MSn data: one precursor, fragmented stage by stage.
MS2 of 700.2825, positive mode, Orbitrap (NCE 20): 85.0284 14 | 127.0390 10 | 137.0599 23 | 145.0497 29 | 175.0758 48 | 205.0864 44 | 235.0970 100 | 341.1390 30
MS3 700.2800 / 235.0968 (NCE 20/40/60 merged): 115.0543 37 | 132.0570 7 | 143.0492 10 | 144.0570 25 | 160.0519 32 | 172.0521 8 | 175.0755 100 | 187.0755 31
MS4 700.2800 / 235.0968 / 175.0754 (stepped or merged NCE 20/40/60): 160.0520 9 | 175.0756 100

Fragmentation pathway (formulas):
C32H46NO16+, minus C19H31NO12 gives C13H15O4+, minus C2H4O2 gives C11H11O2+
Precursor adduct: [M+NH4]+
Composition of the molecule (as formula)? C32H42O16
What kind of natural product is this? Shikimates and Phenylpropanoids > Lignans
Canonical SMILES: O(c1ccc(C2OCC3C(c4ccc(OC5OC(CO)C(O)C(O)C5O)c(OC)c4)OCC23)cc1OC)C1OC(CO)C(O)C(O)C1O
Which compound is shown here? Pinoresinol diglucoside
Reported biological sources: Eucommia ulmoides, Sedum sarmentosum, among others
